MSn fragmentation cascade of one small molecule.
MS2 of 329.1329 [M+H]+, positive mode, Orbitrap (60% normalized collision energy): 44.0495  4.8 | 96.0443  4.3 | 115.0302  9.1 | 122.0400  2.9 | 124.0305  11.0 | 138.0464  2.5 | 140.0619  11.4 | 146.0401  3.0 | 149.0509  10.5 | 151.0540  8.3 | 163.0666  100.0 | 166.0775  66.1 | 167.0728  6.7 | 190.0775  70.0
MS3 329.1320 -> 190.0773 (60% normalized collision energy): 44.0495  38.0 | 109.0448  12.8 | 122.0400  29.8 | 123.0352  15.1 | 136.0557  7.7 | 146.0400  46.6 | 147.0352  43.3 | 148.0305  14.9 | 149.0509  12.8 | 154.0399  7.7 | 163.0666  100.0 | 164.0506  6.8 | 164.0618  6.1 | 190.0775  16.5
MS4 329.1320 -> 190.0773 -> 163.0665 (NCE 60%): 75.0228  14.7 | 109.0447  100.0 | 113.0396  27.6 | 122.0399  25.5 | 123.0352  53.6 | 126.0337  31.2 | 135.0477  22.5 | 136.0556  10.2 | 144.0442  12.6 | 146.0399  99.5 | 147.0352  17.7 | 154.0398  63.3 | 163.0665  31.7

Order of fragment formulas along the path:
C16H15F2N6+ -(C6H6FN3)-> C10H9FN3+ -(CHN)-> C9H8FN2+
{"formula": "C16H14F2N6", "name": "6-fluoro-4-[4-(5-fluoropyrimidin-2-yl)piperazin-1-yl]quinazoline", "smiles": "Fc1cnc(N2CCN(c3ncnc4ccc(F)cc34)CC2)nc1"}
